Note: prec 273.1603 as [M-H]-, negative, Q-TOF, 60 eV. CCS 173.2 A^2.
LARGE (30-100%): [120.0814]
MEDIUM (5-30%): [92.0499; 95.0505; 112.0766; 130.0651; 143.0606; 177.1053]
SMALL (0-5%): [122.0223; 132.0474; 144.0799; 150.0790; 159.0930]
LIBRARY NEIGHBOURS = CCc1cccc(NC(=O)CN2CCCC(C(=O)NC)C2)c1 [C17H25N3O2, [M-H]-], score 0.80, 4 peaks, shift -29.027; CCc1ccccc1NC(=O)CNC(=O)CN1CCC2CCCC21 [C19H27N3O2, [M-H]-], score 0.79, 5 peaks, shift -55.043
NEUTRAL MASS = 274.1681
FORMULA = C16H22N2O2
FRAGMENTS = 144.0799 C10H10N-; 143.0606 C9H7N2-; 130.0651 C9H8N-; 120.0814 C8H10N-; 112.0766 C6H10NO-; 95.0505 C6H7O-; 92.0499 C6H6N-
NAME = 2-(cyclopentylformamido)-N-(2-ethylphenyl)acetamide
SMILES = CCc1ccccc1NC(=O)CNC(=O)C1CCCC1
